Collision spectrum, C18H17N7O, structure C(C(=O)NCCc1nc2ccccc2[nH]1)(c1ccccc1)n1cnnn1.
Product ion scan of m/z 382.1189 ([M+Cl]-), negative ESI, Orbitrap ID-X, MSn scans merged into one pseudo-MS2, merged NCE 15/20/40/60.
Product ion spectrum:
- big peaks (30-100%): 41.9981 [CNO-],131.0608 [C8H7N2-],174.0663,291.1235,346.1400 [C18H16N7O-]
- mid-size peaks (5-30%): 143.0607 [C9H7N2-],160.0872 [C9H10N3-],186.0662 [C10H8N3O-]
